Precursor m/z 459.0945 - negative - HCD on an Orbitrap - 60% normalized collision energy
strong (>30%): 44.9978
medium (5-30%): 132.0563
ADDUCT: [M+HCOO]-
CANDIDATE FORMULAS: C14H24ClFN4O3S2 (+0.1 ppm), C20H16F2N4O2S (+0.2 ppm), C12H26ClF2N2O5PS (+1.5 ppm), C16H15N8O4P (+2.2 ppm), C11H23Cl2F3N6OS (-4.9 ppm); 122 CHNOPSFCl formulas within 5 ppm
FORMULA: C20H16F2N4O2S
PRECURSOR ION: C21H17F2N4O4S-
FRAGMENTS: 132.0563 C7H6N3-
SMILES: Cc1nnc2ccc(S(=O)(=O)N(Cc3ccccc3)c3cc(F)cc(F)c3)cn12
